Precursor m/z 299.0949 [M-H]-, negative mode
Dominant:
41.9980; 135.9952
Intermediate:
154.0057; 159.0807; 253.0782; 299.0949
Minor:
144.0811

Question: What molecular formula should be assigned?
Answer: C17H17ClN2O
Question: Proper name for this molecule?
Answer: 3-chloro-N'-(mesitylmethylene)benzohydrazide
Question: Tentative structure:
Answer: Cc1cc(C)c(C=NNC(=O)c2cccc(Cl)c2)c(C)c1
Question: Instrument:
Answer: Orbitrap ID-X
Question: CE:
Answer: 45% (normalized)
